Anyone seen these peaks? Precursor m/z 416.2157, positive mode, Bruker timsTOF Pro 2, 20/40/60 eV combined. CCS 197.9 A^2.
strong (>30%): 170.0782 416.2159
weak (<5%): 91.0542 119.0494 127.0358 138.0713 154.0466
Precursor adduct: [M+H]+
Formulas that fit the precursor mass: C23H27F2N3O2 (+3.1 ppm), C13H34ClN9S2 (+4.1 ppm), C12H31FN9O2PS (+9.9 ppm); 89 CHNOPSFCl formulas within 10 ppm
Provide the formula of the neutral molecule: C23H27F2N3O2
Fragment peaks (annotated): 170.0782 C9H10F2N+, 127.0358 C7H5F2+, 119.0494 C8H7O+
Total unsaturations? 11
Any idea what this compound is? 2-(2,6-difluorophenyl)-2-(dimethylamino)-N-{[3-(piperidine-1-carbonyl)phenyl]methyl}acetamide
Structure, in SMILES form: c1(CNC(=O)C(c2c(F)cccc2F)N(C)C)cccc(C(=O)N2CCCCC2)c1
